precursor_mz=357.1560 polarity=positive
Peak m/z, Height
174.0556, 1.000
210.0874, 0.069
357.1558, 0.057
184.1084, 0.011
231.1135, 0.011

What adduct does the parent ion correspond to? [M+H]+. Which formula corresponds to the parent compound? C18H20N4O4. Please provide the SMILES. COc1ccc2[nH]c(C(=O)N3CC(C)OC(c4nc(C)no4)C3)cc2c1. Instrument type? Bruker timsTOF Pro 2. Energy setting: 20 eV. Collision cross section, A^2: 186.4.
